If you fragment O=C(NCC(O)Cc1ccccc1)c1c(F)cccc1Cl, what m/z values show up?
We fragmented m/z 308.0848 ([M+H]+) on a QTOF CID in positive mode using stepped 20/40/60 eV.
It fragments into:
156.986 , 100 "C7H3ClFO+";
117.070 , 73;
128.991 , 26 "C6H3ClF+";
115.055 , 22;
290.075 , 18 "C16H14ClFNO+";
91.055 , 16 "C7H7+";
108.984 , 7 "C6H2Cl+";
174.012 , 6 "C7H6ClFNO+";
186.012 , 6 "C8H6ClFNO+"
Ion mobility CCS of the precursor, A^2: 166.4
